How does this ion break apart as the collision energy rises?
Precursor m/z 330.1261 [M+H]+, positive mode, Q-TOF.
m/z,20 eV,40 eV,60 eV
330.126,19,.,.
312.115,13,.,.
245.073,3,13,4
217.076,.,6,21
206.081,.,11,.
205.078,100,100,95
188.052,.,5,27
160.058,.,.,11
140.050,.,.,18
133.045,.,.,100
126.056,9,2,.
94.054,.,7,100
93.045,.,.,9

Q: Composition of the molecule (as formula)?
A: C17H16FN3O3
Q: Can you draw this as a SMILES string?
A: O=C(CNC(=O)C1CC1)Nc1ccc(Oc2ccc(F)cc2)cn1
